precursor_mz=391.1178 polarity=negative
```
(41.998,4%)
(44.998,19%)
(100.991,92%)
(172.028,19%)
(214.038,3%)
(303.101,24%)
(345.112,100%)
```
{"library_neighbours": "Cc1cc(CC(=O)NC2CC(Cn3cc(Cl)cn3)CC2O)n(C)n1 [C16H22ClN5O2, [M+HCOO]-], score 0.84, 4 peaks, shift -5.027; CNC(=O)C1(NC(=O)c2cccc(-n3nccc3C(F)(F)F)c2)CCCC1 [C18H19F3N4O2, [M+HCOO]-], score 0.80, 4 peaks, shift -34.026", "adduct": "[M+HCOO]-", "candidate_formulas": "C17H19ClN4O2 (-0.2 ppm), C10H18F4N6OS (-0.9 ppm), C13H28FO3PS2 (-1.6 ppm), C15H24ClN2O3P (-4.9 ppm); 43 CHNOPSFCl formulas within 5 ppm", "formula": "C17H19ClN4O2", "smiles": "CC(=O)N1CCC(NC(=O)CCn2cc(Cl)cn2)c2ccccc21", "instrument": "Orbitrap ID-X, MSn scans merged into one pseudo-MS2", "collision_energy": "stepped or merged NCE 15/20/40/60"}
